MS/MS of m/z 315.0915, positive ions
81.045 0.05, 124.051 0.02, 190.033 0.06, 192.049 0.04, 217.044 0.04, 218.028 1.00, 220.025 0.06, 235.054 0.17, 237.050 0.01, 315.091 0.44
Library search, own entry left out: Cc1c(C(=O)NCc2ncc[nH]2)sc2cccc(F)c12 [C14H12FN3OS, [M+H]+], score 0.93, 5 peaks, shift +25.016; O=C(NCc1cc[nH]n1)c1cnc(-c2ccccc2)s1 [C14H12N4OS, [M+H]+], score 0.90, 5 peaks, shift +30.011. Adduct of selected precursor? [M+H]+. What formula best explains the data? C15H14N4O2S. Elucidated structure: n1cc[nH]c1CNC(=O)c1cnc(-c2ccc(OC)cc2)s1. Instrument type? Bruker timsTOF Pro 2. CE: 20 eV. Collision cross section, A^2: 181.0.
